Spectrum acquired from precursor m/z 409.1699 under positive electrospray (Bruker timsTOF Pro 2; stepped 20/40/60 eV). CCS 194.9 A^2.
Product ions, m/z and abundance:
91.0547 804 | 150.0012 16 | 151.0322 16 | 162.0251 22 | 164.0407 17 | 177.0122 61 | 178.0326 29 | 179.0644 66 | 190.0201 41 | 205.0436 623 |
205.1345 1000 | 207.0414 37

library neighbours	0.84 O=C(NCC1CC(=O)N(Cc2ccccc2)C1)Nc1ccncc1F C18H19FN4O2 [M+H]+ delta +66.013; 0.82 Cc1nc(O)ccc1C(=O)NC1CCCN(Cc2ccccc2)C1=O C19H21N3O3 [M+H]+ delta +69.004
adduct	[M+H]+
neutral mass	408.1620
formula	C22H24N4O2S
fragments	205.1345 C12H17N2O+, 205.0436 C10H9N2OS+, 91.0547 C7H7+
diagnostic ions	91.0547 = benzyl/tropylium
smiles	CCc1ccc2nc(NC(=O)NCC3CC(=O)N(Cc4ccccc4)C3)sc2c1
